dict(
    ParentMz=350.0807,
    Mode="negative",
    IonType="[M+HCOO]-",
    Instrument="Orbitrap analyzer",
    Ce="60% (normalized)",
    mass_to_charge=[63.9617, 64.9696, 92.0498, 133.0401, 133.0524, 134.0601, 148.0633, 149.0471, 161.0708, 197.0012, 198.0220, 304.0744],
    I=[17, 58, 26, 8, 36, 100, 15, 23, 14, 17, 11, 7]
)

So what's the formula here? C14H15N3O3S. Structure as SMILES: CC(=O)Nc1ccc(S(=O)(=O)NCc2cccnc2)cc1.
